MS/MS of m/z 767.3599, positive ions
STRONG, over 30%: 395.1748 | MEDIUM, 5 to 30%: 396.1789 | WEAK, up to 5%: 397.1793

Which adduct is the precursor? [2M+Na]+
Empirical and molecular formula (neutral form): C21H25FN2O3
Which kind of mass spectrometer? Bruker timsTOF Pro 2
Which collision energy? 60 eV
Collision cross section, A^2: 270.5
